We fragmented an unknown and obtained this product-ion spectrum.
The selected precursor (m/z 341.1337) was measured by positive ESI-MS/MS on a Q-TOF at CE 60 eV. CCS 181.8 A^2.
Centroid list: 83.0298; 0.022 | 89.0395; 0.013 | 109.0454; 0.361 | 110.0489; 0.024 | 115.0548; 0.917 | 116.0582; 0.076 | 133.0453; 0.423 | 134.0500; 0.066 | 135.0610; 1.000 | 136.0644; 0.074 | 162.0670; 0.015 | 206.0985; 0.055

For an [M+H]+ ion, the uncharged species has mass 341.1337 - 1.0073 = 340.1264 Da.
The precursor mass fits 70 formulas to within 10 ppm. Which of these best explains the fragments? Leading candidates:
C14H15F3N6O +1.4 ppm, 98%
C16H21FN2O3S +2.2 ppm, 100%
C12H20F3N4O2P -3.5 ppm, 100%
C14H18F2N6S -5.1 ppm, 97%
Both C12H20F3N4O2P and C16H21FN2O3S rationalize the MS/MS pattern to the same extent, and the correct formula is C16H21FN2O3S (+2.2 ppm, RDBE 7).
My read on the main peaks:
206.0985 C12H13FNO+, loss of C4H9NO2S
135.0610 C9H8F+, loss of C7H14N2O3S
133.0453 C9H6F+, loss of C7H16N2O3S
115.0548 C9H7+, loss of C7H15FN2O3S
109.0454 C7H6F+, loss of C9H16N2O3S; fluorobenzyl
Everything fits N-[2-(1,1-dioxo-1lambda6-thiomorpholin-4-yl)ethyl]-1-(2-fluorophenyl)cyclopropane-1-carboxamide, C16H21FN2O3S, SMILES O=C(NCCN1CCS(=O)(=O)CC1)C1(c2ccccc2F)CC1.
